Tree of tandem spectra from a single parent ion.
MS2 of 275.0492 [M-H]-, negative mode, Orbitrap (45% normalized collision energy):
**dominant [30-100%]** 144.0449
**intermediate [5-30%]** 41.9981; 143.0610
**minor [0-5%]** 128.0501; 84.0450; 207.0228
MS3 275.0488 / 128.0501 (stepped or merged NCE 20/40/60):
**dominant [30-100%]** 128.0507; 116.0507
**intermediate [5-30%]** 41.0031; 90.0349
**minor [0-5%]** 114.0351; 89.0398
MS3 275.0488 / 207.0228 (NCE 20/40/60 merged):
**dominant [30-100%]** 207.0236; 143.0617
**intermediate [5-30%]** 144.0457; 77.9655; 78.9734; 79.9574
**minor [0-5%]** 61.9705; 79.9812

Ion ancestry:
C13H11N2O3S-, minus C4H5NO3S gives C9H6N-
C13H11N2O3S-, minus C4H4O gives C9H7N2O2S-
- Predicted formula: C13H12N2O3S
- What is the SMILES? O=C(NS(=O)(=O)c1cccc2ncccc12)C1CC1
